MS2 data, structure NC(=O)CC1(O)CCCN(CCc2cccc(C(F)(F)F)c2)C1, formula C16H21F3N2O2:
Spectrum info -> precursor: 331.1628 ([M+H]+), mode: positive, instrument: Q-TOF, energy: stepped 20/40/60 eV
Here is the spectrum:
96.0813 <0.11>[C6H10N+] 109.0891 <0.07>[C7H11N+] 124.0762 <0.02>[C7H10NO+] 133.0454 <0.54> 153.0517 <0.34> 173.0580 <0.28>[C9H8F3+] 202.0847 <0.07>[C10H11F3N+] 268.1316 <0.83>[C15H17F3N+] 270.1473 <0.04>[C15H19F3N+] 272.1263 <0.05>[C14H17F3NO+] 296.1267 <0.03>[C16H17F3NO+] 313.1528 <0.51>[C16H20F3N2O+] 331.1636 <1.00>[C16H22F3N2O2+]
CCS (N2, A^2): 169.7
